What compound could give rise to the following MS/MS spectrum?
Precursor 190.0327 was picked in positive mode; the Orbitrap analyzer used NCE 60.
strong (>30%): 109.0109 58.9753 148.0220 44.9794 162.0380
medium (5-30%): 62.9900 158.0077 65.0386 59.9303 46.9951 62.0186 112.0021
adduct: [M+H-H2O]+
formula: C10H9NO2S
smiles: O=C(O)CCc1nc2ccccc2s1
